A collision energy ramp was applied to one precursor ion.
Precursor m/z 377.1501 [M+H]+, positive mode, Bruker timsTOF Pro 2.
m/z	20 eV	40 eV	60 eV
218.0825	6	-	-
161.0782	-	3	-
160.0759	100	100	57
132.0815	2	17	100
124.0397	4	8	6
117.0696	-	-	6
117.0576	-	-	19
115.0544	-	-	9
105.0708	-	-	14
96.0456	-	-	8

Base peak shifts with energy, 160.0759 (C10H10NO+) first, then 132.0815 (C9H10N+) at the top of the ramp.
fragments: 160.0759 C10H10NO+, 132.0815 C9H10N+, 117.0576 C8H7N+, 105.0708 C8H9+
formula: C22H20N2O4
smiles: c1cc(C(C)NC(=O)c2occc2COc2ccccc2)cc2c1NC(=O)C2
